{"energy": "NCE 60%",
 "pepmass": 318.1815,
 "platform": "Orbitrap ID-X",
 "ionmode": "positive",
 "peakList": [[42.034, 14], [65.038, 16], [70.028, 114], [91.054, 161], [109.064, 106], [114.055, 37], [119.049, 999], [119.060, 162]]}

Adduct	[M+H]+
Neutral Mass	317.1739
Precursor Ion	C17H24N3O3+
Fragments	119.049 C8H7O+, 91.054 C7H7+, 70.028 C3H4NO+
Formula	C17H23N3O3
Rdbe	8
Groups	amide; urea; benzene ring; piperazine; morpholine
Smiles	Cc1ccc(C(=O)N2CCN(C(=O)N3CCOCC3)CC2)cc1
